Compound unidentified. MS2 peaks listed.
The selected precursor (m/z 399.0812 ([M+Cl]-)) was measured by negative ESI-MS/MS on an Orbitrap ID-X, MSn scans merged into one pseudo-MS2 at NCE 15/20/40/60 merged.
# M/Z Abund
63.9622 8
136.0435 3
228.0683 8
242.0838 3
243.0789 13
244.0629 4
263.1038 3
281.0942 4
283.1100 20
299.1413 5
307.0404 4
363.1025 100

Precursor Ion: C15H17ClFN6O2S-
Formula: C15H17FN6O2S
Rdbe: 10
Groups: sulfonamide; pyridine; aryl fluoride
Smiles: CC(C)(C)NS(=O)(=O)c1cncc(-c2cc(F)c3nc(N)nn3c2)c1
